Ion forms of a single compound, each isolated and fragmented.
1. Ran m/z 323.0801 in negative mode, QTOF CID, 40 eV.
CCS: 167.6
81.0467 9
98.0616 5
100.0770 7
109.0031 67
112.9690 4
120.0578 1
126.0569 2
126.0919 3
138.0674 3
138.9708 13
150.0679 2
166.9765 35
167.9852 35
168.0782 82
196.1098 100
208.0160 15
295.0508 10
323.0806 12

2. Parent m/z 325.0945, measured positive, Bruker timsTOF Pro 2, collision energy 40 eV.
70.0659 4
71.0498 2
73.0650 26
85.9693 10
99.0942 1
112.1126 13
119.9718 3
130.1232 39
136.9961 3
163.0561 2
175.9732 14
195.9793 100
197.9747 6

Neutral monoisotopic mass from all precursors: 324.0874 from 323.0801 as [M-H]-; 324.0872 from 325.0945 as [M+H]+.
formula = C11H15F3N4O2S
fragments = from the [M-H]- precursor, 295.0508 C9H10F3N4O2S-; 167.9852 C3HF3N3S-; 126.0919 C7H12NO-; 100.0770 C5H10NO-; 98.0616 C5H8NO-
smiles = O=C(Nc1nnc(C(F)(F)F)s1)N(CCCCO)C1CC1
